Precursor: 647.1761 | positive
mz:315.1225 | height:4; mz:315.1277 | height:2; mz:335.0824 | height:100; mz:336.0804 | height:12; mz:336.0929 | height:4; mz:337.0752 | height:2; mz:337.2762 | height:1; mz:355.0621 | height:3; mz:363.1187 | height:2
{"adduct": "[2M+Na]+", "formula": "C17H16N2O2S", "fragments": "335.0824 C17H16N2NaO2S+", "rdbe": "11", "instrument": "Bruker timsTOF Pro 2", "collision_energy": "40 eV", "ccs": "238.5"}
